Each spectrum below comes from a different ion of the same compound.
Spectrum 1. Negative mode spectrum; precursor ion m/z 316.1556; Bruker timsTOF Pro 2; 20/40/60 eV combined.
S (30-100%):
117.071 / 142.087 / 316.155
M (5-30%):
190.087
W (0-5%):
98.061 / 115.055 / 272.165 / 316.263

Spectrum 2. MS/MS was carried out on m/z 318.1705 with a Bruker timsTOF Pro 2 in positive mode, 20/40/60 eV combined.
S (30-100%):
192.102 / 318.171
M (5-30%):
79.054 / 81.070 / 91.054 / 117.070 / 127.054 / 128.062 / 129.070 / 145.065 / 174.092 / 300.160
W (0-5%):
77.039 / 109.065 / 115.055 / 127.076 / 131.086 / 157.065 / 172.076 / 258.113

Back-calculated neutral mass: 317.1629 from 316.1556 as [M-H]-; 317.1632 from 318.1705 as [M+H]+.
- What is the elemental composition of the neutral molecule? C18H23NO4
- Formula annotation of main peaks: from the [M-H]- precursor, 272.165 C17H22NO2-; 190.087 C11H12NO2-; 142.087 C7H12NO2-; 117.071 C9H9-
- Assigned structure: CC1CC(C(=O)N2CC(C(=O)O)C(c3ccccc3)C2)CCO1
- Which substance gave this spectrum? rac-(3R,4R)-1-(2-methyloxane-4-carbonyl)-4-phenylpyrrolidine-3-carboxylic acid
